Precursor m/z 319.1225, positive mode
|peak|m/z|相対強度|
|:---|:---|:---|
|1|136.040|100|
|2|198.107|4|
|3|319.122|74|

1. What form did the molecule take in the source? [M+H]+
2. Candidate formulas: C15H18N4O2S (+0.6 ppm), C9H24Cl2N6S (-2.5 ppm), C14H20ClF5 (-6.7 ppm); 57 CHNOPSFCl formulas within 10 ppm
3. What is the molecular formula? C15H18N4O2S
4. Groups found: amide, methoxy, pyridine, piperazine, thiazole
5. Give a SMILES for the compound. COc1ncccc1C(=O)N1CCN(c2nc(C)cs2)CC1
6. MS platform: Bruker timsTOF Pro 2
7. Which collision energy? 20 eV
8. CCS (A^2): 175.6
